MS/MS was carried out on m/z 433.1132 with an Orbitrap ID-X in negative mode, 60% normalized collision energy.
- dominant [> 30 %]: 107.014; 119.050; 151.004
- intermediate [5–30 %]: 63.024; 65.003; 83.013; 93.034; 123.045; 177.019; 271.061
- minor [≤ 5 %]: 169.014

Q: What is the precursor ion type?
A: [M-H]-
Q: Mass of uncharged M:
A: 434.1213
Q: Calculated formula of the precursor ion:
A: C21H21O10-
Q: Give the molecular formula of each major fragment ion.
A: 271.061 C15H11O5-, 177.019 C9H5O4-, 151.004 C7H3O4-, 119.050 C8H7O-, 107.014 C6H3O2-, 93.034 C6H5O-, 83.013 C4H3O2-, 65.003 C4HO-
Q: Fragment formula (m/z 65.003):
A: C4HO-
Q: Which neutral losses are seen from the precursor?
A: C6H10O5 (an anhydrohexose) to 271.061
Q: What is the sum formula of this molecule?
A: C21H22O10
Q: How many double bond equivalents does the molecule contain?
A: 11
Q: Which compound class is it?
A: Flavonoids / Flavonoid glycosides
Q: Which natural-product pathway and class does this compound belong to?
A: Shikimates and Phenylpropanoids; Flavonoids; Flavanones
Q: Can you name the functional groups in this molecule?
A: ketone; phenol; alcohol; glycoside; benzene ring
Q: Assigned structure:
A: O=C1CC(c2ccc(O)cc2)Oc2cc(OC3OC(CO)C(O)C(O)C3O)cc(O)c21
Q: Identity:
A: Prunin
